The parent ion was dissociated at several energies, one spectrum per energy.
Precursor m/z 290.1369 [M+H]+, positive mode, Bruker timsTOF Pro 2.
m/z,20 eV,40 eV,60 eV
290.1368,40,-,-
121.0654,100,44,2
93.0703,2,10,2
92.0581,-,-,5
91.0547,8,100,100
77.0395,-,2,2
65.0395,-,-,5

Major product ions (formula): 93.0703 C7H9+; 91.0547 C7H7+. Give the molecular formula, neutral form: C14H18F3NO2. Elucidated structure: COc1ccccc1CN1CCC(O)(C(F)(F)F)CC1.
